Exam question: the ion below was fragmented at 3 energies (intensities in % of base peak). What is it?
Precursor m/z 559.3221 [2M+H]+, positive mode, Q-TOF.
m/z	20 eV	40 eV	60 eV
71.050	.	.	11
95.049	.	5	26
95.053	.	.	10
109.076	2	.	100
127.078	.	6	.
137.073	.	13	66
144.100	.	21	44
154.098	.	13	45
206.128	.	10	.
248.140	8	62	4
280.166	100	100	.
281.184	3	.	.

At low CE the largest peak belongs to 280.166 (C14H22N3O3+); by high CE, 109.076 (C6H9N2+) is largest.
formula	C14H21N3O3
smiles	COC(=O)CC1(NC(=O)Cc2c(C)n[nH]c2C)CCC1
